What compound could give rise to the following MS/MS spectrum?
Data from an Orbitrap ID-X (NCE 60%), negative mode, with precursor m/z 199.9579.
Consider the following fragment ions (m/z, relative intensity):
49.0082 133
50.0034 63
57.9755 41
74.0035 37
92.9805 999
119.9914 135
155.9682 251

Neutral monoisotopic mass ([M-H]-): 199.9579 + 1.0073 = 200.9652 Da
Accurate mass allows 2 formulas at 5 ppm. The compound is C7H4ClNO2S (+0.2 ppm, 6 rings plus double bonds).
What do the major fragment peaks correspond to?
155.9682 C6H3ClNS-, loss of carbon dioxide (CO2)
119.9914 C6H2NS-, loss of CHClO2
Interpreted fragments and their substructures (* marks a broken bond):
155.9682 *c1cc2cc(Cl)sc2[nH]1
119.9914 *c1cc2cc(*)sc2[nH]1
Our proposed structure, [nH]1c(C(=O)O)cc2cc(Cl)sc12, matches the formula C7H4ClNO2S.
Some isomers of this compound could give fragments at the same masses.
